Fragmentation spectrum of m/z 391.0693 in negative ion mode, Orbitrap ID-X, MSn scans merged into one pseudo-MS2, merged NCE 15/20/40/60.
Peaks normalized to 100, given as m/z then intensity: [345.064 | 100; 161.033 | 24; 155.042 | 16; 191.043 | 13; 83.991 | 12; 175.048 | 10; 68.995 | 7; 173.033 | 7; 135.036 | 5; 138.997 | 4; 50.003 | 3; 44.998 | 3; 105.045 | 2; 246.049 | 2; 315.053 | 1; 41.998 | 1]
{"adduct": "[M+HCOO]-", "formula": "C13H13F3N4O2S", "fragments": "345.064 C13H12F3N4O2S-, 191.043 C7H6F3N2O-, 175.048 C7H6F3N2-, 173.033 C7H4F3N2-, 161.033 C6H4F3N2-, 155.042 C7H5F2N2-, 83.991 C3H2NS-, 68.995 CF3-", "neutral_losses": "CH2O2 (formic acid from the adduct) to 345.064", "name": "N-[(1,3-thiazol-2-yl)methyl]-2-[3-(trifluoromethyl)-1H,4H,6H,7H-pyrano[4,3-c]pyrazol-1-yl]acetamide", "smiles": "O=C(Cn1nc(C(F)(F)F)c2c1CCOC2)NCc1nccs1"}
